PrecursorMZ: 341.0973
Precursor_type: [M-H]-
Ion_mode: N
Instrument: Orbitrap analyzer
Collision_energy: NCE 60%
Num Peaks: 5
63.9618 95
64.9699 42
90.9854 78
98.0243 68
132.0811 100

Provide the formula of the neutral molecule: C15H19FN2O4S
Connectivity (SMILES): CC(=O)NCC(=O)N1CCC(c2ccccc2F)S(=O)(=O)CC1
